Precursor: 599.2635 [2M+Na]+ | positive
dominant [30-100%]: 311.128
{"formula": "C15H17FN4O", "precursor_ion": "C30H34F2N8NaO2+", "instrument": "Bruker timsTOF Pro 2", "collision_energy": "20 eV"}
